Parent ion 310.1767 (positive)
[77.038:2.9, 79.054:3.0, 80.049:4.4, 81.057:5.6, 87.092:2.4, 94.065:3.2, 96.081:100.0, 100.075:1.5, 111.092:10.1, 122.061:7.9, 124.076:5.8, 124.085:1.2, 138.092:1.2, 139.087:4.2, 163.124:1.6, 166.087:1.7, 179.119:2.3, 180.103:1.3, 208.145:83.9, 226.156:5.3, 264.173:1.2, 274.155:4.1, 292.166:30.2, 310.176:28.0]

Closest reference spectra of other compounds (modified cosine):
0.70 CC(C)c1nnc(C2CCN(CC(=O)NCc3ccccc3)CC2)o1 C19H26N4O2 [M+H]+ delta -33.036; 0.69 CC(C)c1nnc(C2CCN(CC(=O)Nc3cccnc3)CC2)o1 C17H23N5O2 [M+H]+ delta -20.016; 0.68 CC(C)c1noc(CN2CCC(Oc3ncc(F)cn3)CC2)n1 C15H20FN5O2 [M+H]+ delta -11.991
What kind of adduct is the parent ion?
[M+H]+
Top-ranked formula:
C15H23N3O4
Which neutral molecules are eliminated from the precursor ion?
H2O (water) to 292.166
Elucidated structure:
C(=O)(N1CCCC(O)(Cc2nc(C(C)C)no2)C1)C1(O)CC1
Instrument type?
Bruker timsTOF Pro 2
CE:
stepped 20/40/60 eV
CCS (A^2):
168.4
